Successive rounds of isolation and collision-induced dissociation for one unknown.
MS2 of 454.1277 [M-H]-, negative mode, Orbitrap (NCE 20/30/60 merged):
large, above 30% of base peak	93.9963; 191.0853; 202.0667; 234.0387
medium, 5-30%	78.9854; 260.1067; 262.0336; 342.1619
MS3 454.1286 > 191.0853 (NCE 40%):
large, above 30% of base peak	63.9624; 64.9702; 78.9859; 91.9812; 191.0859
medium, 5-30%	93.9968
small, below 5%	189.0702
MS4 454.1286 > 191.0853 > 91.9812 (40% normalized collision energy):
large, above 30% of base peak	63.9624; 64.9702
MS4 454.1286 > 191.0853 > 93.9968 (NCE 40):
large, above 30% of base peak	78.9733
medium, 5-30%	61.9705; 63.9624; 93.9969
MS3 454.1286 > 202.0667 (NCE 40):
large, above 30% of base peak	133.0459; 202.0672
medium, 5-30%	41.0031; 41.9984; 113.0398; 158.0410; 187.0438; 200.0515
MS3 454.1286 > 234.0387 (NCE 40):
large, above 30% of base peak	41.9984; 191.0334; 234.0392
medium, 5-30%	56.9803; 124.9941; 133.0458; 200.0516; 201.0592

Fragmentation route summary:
C20H25FN3O4S2- -(C13H10FNO2S)-> C7H15N2O2S- -(C6H13N)-> CH2NO2S-
C20H25FN3O4S2- -(C13H10FNO2S)-> C7H15N2O2S- -(C6H11N)-> CH4NO2S-
Neutral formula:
C20H26FN3O4S2
Structure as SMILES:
O=C(C1CSC2(c3ccc(F)cc3)CCC(=O)N12)N1CCCCC1CNS(C)(=O)=O
